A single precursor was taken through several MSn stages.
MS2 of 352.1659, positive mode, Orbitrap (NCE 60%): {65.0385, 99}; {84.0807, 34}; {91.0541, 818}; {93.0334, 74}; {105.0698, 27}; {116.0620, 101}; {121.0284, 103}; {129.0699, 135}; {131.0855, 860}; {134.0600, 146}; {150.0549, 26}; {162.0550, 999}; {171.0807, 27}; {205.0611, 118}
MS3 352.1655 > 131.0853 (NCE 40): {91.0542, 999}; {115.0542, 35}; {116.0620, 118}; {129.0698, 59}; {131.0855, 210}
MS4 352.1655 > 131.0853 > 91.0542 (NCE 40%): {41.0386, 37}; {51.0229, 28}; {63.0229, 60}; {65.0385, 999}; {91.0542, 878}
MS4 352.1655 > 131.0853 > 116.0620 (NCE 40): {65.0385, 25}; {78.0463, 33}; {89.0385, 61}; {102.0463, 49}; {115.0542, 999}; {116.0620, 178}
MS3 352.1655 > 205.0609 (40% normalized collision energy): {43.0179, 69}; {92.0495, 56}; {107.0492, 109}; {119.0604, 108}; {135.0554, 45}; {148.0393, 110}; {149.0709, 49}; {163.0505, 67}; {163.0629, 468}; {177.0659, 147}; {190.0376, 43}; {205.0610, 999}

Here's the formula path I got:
C20H22N3O3+ -(C10H11N3O3)-> C10H11+ -(C3H4)-> C7H7+
C20H22N3O3+ -(C10H11N3O3)-> C10H11+ -(CH3)-> C9H8+
C20H22N3O3+ -(C10H13N)-> C10H9N2O3+
- What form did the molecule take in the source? [M+H]+
- MolecularFormula: C20H21N3O3
- What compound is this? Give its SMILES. Cn1c(=O)oc2ccc(CNC(=O)NCC3CC3c3ccccc3)cc21
